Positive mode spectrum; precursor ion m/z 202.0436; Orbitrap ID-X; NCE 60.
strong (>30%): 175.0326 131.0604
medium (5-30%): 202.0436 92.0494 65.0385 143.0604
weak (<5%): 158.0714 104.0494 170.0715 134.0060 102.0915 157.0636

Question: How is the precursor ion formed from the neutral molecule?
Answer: [M+H]+
Question: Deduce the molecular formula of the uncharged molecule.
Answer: C10H7N3S
Question: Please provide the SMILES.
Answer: c1ccc2[nH]c(-c3cscn3)nc2c1
Question: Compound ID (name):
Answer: thiabendazole
